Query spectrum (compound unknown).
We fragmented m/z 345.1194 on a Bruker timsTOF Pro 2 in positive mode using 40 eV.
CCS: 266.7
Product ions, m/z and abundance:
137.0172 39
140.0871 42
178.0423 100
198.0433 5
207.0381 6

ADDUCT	[M+H]+
FORMULA	C17H17FN4OS
SMILES	Cc1nnc(SCC(=O)N(C)Cc2ccccc2F)c(C#N)c1C
